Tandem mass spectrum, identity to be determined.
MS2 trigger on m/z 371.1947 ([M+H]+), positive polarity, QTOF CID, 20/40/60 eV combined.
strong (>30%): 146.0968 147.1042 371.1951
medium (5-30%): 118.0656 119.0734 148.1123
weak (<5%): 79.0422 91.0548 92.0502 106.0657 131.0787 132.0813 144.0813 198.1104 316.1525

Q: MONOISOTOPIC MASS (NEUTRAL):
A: 370.1868
Q: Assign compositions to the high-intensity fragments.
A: 148.1123 C10H14N+; 147.1042 C10H13N+; 146.0968 C10H12N+; 132.0813 C9H10N+; 119.0734 C8H9N+; 118.0656 C8H8N+
Q: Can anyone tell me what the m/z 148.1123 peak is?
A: C10H14N+
Q: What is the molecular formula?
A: C19H25F3N2O2
Q: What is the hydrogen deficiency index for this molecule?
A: 7
Q: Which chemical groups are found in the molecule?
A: amide; alcohol; pyridine; piperidine; trifluoromethyl
Q: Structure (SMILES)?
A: CC(O)(C1CCN(C(=O)C2(c3cccnc3)CCCC2)CC1)C(F)(F)F
